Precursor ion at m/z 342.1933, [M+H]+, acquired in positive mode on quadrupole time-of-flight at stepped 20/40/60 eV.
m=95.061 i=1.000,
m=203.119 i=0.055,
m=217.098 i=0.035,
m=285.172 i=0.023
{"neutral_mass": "341.1852", "candidate_formulas": "C18H23N5O2 (+2.5 ppm), C14H29ClFN3O3 (-6.2 ppm), C13H23F4N5O (+6.3 ppm); 32 CHNOPSFCl formulas within 10 ppm", "formula": "C18H23N5O2", "precursor_ion": "C18H24N5O2+", "fragments": "217.098 C12H13N2O2+, 203.119 C12H15N2O+, 95.061 C5H7N2+", "smiles": "CC1CC(NC(=O)N(C)Cc2cnn(C)c2)C(=O)N1c1ccccc1"}
